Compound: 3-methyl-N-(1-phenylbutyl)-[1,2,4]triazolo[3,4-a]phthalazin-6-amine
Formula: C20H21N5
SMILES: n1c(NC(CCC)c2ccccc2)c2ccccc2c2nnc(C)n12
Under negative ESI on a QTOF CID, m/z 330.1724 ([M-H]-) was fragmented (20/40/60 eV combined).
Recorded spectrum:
strong (above 30% of base peak) at m/z 330.1726 [C20H20N5-]; 183.0676 [C10H7N4-].
medium (5-30%) at m/z 287.1178 [C17H13N5-]; 140.0373.
weak (below 5%) at m/z 244.0880; 155.0610; 114.0343.
Ion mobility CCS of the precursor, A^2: 184.8
